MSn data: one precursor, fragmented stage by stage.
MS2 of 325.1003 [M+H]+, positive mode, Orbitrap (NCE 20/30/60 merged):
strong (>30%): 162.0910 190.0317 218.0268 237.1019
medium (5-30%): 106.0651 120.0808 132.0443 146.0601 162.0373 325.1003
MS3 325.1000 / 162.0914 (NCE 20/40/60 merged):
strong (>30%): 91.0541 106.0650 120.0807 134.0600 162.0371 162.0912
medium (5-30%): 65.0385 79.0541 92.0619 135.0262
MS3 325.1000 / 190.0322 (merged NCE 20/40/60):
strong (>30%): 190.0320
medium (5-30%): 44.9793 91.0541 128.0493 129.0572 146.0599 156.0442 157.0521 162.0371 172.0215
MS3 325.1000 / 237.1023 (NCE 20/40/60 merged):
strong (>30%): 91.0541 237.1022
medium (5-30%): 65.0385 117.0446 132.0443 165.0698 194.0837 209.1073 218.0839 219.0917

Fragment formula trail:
C18H17N2O2S+, minus C8H5NOS gives C10H12NO+
C18H17N2O2S+, minus C8H9NO gives C10H8NOS+
C18H17N2O2S+, minus C3H4OS gives C15H13N2O+
1. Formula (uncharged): C18H16N2O2S
2. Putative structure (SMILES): c1cc(N2C(=O)CCSC23C(=O)Nc2ccccc23)ccc1C
